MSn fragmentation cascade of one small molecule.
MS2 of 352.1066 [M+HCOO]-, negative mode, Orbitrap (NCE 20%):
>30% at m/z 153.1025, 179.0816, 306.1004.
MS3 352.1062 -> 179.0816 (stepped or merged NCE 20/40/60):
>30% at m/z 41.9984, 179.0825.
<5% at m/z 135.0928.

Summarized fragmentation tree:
C16H19ClN3O4- -(C7H8ClNO2)-> C9H11N2O2-
Which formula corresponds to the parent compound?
C15H18ClN3O2
Putative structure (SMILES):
O=C(NNC(=O)C1C2CCCCC21)Nc1ccc(Cl)cc1
